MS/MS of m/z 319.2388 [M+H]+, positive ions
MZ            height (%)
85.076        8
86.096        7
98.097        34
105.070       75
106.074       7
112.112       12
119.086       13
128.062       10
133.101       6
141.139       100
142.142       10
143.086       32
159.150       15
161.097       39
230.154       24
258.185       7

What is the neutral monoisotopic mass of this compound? 318.2307. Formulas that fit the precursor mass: C19H30N2O2 (+2.5 ppm), C12H27FN8O (+7.3 ppm), C16H34N2O2S (-8.1 ppm); 9 CHNOPSFCl formulas within 10 ppm. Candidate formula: C19H30N2O2. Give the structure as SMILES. C(CC(=O)N1CCN(CC(C)(C)O)CC1)Cc1ccc(C)cc1. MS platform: Bruker timsTOF Pro 2. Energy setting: 40 eV. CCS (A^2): 176.3.
